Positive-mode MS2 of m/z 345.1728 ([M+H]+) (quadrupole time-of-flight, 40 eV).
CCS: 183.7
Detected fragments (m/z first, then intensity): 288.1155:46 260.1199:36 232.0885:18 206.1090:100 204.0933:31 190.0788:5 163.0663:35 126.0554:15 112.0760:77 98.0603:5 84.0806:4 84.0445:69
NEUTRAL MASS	344.1649
FRAGMENTS	288.1155 C15H15FN3O2+, 260.1199 C14H15FN3O+, 232.0885 C12H11FN3O+, 206.1090 C11H13FN3+, 204.0933 C11H11FN3+, 163.0663 C9H8FN2+, 112.0760 C6H10NO+, 84.0445 C4H6NO+
FORMULA	C18H21FN4O2
RDBE	10
GROUPS	amide, lactam, aniline nitrogen, nitrile, benzene ring, piperazine, aryl fluoride
SMILES	CCN1CC(C(=O)N2CCN(c3ccc(C#N)cc3F)CC2)CC1=O
